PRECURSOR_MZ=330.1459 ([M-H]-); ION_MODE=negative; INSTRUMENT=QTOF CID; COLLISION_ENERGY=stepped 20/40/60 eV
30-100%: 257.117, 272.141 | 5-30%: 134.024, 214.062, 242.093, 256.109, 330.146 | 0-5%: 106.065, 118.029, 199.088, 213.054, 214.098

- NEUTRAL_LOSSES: C3H6O2 (C3H6O2 (methyl acetate or propionic acid)) to 256.109; C4H8O2 (C4H8O2) to 242.093
- what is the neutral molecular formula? C17H21N3O4
- Which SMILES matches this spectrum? Cc1nn(C(C)C)cc1C(=O)N(C)c1ccc(OCC(=O)O)cc1
